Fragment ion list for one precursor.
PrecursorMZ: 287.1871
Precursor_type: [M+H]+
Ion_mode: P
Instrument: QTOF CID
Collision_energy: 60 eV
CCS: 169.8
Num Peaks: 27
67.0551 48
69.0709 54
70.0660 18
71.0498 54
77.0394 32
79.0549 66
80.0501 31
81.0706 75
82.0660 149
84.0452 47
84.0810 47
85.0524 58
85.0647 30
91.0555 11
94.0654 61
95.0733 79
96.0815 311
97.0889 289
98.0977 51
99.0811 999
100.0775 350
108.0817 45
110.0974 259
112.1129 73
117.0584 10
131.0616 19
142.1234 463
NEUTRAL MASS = 286.1794
FORMULA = C16H22N4O
RDBE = 8
SMILES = COC1CN(Cc2ncnn2-c2ccccc2)CCC1C
NAME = 3-methoxy-4-methyl-1-[(1-phenyl-1H-1,2,4-triazol-5-yl)methyl]piperidine
